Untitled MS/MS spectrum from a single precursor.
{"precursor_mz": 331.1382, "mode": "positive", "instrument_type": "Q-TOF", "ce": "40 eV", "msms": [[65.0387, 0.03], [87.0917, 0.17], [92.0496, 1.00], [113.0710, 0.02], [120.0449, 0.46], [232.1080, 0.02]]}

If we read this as [M+H]+, the neutral should be 331.1382 - 1.0073 = 330.1309 Da.
Mass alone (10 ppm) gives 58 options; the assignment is C14H17F3N4O2, error +1.7 ppm, RDBE 7.
The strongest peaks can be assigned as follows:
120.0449 C7H6NO+, loss of C7H12F3N3O
92.0496 C6H6N+, loss of C8H12F3N3O2
87.0917 C4H11N2+, loss of C10H7F3N2O2
Candidate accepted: O=C(Cc1ccccn1)N1CCN(C(=O)NCC(F)(F)F)CC1, C14H17F3N4O2.
